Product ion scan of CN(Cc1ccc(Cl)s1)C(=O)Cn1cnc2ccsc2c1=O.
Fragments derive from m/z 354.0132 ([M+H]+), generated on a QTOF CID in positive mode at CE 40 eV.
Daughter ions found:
m/z: 94.0654 Int.: 0.10 | m/z: 130.9720 Int.: 1.00 (C5H4ClS+) | m/z: 137.0179 Int.: 0.02 | m/z: 138.0373 Int.: 0.07 (C7H8NS+) | m/z: 153.0119 Int.: 0.16 (C6H5N2OS+) | m/z: 165.0121 Int.: 0.03 (C7H5N2OS+)
CCS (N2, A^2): 179.7
